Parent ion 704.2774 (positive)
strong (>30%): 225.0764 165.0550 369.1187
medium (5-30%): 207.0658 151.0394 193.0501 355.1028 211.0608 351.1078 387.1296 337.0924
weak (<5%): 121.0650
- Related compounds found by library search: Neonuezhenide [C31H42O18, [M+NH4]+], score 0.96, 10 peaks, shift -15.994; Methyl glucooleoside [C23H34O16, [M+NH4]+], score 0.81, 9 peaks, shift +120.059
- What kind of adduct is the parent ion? [M+NH4]+
- What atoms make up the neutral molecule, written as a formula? C31H42O17
- Is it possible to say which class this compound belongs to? Lipids and lipid-like molecules / Saccharolipids
- Identify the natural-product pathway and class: Terpenoids / Monoterpenoids / Secoiridoid monoterpenoids
- Structural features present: ester, phenol, alcohol, methoxy, glycoside, benzene ring
- Any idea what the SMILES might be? CC=C1C(OC2OC(CO)C(O)C(O)C2O)OC=C(C(=O)OC)C1CC(=O)OCC1OC(OCCc2ccc(O)cc2)C(O)C(O)C1O
- Name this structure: Nuezhenide
- Predominant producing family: Oleaceae
- MS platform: Orbitrap ID-X
- Energy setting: NCE 20
